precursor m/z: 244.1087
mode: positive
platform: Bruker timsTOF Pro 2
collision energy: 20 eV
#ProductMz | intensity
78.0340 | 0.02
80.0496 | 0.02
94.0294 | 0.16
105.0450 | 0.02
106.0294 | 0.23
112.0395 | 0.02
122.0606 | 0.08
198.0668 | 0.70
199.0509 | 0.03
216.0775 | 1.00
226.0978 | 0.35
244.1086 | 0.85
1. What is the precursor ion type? [M+H]+
2. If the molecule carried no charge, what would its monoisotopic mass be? 243.1008
3. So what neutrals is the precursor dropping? H2O (water) to 226.0978, C2H4 (ethylene) to 216.0775, C2H6O (ethanol) to 198.0668
4. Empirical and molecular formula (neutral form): C13H13N3O2
5. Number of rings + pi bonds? 9
6. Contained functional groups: amide; pyridine
7. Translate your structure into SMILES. CCOc1cccc(NC(=O)c2cccnc2)n1
